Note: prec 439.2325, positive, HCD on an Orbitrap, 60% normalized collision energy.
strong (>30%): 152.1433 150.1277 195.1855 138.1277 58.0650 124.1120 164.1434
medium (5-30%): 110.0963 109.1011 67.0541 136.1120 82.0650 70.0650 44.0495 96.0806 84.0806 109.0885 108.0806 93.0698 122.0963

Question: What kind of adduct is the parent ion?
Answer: [M+H]+
Question: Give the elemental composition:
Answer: C22H29F3N4O2
Question: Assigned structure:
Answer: C1CN(C)CCC12CCCN(C(C)C(=O)N1CC(=O)Nc3cc(C(F)(F)F)ccc31)C2
